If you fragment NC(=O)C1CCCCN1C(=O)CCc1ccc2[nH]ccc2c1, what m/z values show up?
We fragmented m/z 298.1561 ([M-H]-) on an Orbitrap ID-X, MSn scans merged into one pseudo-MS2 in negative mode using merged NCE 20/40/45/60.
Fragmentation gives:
41.0031;21
41.9983;38
44.0140;6
82.0662;3
110.0612;3
115.0428;3
125.0719;3
127.0875;86
142.0660;3
170.0609;46
298.1555;100
